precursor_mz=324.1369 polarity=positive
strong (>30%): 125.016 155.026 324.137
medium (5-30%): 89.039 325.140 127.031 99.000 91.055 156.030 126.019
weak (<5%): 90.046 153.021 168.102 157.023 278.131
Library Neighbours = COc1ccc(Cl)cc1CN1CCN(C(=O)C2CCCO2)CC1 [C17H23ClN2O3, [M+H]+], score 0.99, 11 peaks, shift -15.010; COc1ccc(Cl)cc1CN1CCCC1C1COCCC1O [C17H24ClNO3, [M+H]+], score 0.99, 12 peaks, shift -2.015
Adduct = [M+H]+
Neutral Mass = 323.1288
Formula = C17H22ClNO3
Name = 1-[(5-chloro-2-methoxyphenyl)methyl]-octahydro-1H-indole-2-carboxylic acid
Smiles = COc1ccc(Cl)cc1CN1C(C(=O)O)CC2CCCCC21
Instrument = Bruker timsTOF Pro 2
Collision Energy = stepped 20/40/60 eV
Ccs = 170.9
